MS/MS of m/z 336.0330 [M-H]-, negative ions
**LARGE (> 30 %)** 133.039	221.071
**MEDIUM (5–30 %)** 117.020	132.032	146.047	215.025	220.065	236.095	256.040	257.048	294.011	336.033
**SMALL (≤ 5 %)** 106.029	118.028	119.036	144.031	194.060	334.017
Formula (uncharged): C13H12ClN5O2S. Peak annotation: 221.071 C12H7N5-, 146.047 C6H4N5-, 132.032 C5H2N5-. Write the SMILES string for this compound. CS(=O)(=O)c1ccc(CNc2ncnc3nc[nH]c23)cc1Cl. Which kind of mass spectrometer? Bruker timsTOF Pro 2. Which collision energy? 40 eV. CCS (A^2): 177.0.
